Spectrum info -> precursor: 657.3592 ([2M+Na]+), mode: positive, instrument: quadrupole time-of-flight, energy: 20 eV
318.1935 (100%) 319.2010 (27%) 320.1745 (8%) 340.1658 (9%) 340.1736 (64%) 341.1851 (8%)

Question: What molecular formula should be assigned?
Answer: C16H23N5O2
Question: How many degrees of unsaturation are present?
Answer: 8
